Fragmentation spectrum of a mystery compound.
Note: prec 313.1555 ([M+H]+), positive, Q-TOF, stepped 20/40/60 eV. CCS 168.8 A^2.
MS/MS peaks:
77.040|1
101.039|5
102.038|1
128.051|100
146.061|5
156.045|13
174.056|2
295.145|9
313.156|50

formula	C18H20N2O3
smiles	O=C(O)CCC1CCCN(C(=O)c2nccc3ccccc23)C1
